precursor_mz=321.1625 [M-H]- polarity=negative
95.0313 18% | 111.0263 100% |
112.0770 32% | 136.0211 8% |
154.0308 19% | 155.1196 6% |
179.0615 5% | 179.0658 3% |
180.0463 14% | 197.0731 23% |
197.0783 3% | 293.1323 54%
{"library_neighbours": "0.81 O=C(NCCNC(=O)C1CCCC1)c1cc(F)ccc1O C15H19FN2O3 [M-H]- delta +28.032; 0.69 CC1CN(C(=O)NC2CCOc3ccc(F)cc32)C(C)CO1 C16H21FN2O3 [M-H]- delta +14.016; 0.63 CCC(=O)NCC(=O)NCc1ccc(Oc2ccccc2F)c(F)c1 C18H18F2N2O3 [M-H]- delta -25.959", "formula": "C17H23FN2O3", "name": "N-[2-(cyclopentylformamido)ethyl]-2-ethoxy-3-fluorobenzamide", "smiles": "CCOc1c(F)cccc1C(=O)NCCNC(=O)C1CCCC1", "instrument": "Bruker timsTOF Pro 2", "collision_energy": "40 eV", "ccs": "178.8"}
